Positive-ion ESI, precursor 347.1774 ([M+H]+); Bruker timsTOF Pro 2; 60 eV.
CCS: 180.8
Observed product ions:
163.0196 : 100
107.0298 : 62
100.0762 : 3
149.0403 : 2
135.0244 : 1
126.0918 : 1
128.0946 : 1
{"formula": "C19H23FN2O3", "smiles": "CCC1CN(C(=O)c2cc3cc(F)ccc3o2)CC1N1CCOCC1", "name": "4-[4-ethyl-1-(5-fluoro-1-benzofuran-2-carbonyl)pyrrolidin-3-yl]morpholine"}
